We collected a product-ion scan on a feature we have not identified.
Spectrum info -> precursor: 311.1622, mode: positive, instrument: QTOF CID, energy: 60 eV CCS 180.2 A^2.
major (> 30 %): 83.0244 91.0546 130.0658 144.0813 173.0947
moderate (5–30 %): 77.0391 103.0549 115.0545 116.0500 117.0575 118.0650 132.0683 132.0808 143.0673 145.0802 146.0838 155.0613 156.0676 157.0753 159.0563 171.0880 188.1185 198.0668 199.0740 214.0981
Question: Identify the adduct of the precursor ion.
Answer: [M+H]+
Question: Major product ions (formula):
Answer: 214.0981 C12H12N3O+; 199.0740 C9H7N6+; 156.0676 C10H8N2+; 155.0613 C10H7N2+; 91.0546 C7H7+
Question: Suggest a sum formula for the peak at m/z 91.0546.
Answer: C7H7+
Question: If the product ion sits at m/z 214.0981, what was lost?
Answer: C4H7N3
Question: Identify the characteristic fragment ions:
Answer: 77.0391 = phenyl
Question: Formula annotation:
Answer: C16H18N6O
Question: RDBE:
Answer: 11
Question: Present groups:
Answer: urea; benzene ring; pyrazole
Question: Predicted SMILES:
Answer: Cc1ccccc1-c1cc(NC(=O)Nc2cnn(C)c2)n(C)n1
Question: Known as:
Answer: 1-(1-methyl-1H-pyrazol-4-yl)-3-[1-methyl-3-(2-methylphenyl)-1H-pyrazol-5-yl]urea
